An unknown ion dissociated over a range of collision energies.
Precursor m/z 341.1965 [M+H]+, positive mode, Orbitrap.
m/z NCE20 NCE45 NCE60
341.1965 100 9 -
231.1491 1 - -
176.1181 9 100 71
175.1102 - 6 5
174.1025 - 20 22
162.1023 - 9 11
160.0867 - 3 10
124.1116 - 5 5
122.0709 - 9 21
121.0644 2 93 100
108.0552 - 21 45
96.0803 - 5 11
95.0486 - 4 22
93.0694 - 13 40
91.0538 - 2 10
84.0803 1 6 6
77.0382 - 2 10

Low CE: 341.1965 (C19H25N4O2+) most intense. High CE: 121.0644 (C8H9O+) most intense.
Question: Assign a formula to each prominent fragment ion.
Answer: 176.1181 C10H14N3+; 174.1025 C10H12N3+; 162.1023 C9H12N3+; 122.0709 C6H8N3+; 121.0644 C8H9O+; 108.0552 C5H6N3+; 96.0803 C6H10N+; 95.0486 C6H7O+
Question: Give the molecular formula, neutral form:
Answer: C19H24N4O2
Question: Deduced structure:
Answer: CC(Oc1ccccc1)C(=O)NCC1CCN(c2cnccn2)CC1
